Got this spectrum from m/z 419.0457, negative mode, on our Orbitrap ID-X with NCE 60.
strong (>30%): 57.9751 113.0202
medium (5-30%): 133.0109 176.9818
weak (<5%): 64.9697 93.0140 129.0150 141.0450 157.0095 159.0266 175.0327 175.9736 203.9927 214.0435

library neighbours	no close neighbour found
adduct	[M-H]-
formula	C18H14F2N4O2S2
fragments	113.0202 C6H3F2-; 93.0140 C6H2F-
groups	sulfonamide; benzene ring; imidazole; aryl fluoride
smiles	Cc1nn2c(CNS(=O)(=O)c3cc(F)cc(F)c3)c(-c3ccccc3)nc2s1
name	3,5-DIFLUORO-N-({2-METHYL-6-PHENYLIMIDAZO[2,1-B][1,3,4]THIADIAZOL-5-YL}METHYL)BENZENE-1-SULFONAMIDE
